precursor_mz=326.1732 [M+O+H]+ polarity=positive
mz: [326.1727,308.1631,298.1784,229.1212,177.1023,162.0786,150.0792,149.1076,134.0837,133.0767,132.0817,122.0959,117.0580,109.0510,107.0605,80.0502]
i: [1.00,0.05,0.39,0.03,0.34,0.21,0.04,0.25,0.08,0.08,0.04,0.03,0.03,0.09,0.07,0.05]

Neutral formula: C16H19N7. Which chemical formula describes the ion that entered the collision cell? C16H20N7O+. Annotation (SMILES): Cc1cc(N2CCc3cnc(C(C)C)nc3C2)n2ncnc2n1. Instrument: Bruker timsTOF Pro 2. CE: stepped 20/40/60 eV. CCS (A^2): 182.2.
